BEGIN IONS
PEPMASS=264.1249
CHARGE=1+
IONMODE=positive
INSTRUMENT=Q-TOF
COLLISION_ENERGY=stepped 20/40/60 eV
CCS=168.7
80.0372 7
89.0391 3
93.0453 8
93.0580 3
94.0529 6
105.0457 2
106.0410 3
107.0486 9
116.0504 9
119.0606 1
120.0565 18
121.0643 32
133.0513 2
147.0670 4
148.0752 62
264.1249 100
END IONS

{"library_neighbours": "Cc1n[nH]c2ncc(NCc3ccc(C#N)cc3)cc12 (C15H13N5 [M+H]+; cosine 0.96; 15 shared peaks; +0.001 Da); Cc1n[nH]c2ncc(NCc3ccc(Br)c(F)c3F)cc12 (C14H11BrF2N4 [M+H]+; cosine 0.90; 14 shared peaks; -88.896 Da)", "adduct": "[M+H]+", "candidate_formulas": "C15H13N5 (+2.0 ppm), C11H18FNO5 (+2.7 ppm), C10H19FN3O2P (-8.6 ppm); 13 CHNOPSFCl formulas within 10 ppm", "formula": "C15H13N5", "fragments": "148.0752 C7H8N4+; 120.0565 C6H6N3+; 116.0504 C8H6N+", "smiles": "Cc1n[nH]c2ncc(NCc3cccc(C#N)c3)cc12"}
